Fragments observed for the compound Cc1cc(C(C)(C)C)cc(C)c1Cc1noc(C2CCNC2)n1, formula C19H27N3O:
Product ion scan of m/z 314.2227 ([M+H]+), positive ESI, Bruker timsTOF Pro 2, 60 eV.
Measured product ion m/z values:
91.054:12[C7H7+] 105.070:15[C8H9+] 117.070:9[C9H9+] 119.086:21[C9H11+] 133.102:20 134.099:8 145.102:100[C11H13+] 146.085:29 160.125:25[C12H16+] 161.108:7[C10H13N2+]
Collision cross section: 181.5
